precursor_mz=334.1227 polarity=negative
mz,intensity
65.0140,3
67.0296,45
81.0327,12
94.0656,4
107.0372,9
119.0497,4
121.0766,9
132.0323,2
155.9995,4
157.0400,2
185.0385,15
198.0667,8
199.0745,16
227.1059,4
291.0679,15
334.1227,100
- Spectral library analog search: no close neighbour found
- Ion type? [M-H]-
- Candidate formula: C16H21N3O3S
- SMILES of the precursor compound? CC(C)Oc1ccccc1NS(=O)(=O)c1ccnn1C1CCC1
- MS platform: Orbitrap ID-X
- Collision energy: merged NCE 20/45/60
